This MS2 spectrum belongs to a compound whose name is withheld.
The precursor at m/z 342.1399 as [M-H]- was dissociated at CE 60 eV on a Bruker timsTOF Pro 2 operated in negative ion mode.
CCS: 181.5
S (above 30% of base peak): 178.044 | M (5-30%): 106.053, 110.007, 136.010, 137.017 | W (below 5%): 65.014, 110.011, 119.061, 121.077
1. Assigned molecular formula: C17H21N5OS
2. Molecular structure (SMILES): Cc1nc(NCC2CCOC2c2ccnn2C)c2c(C)csc2n1
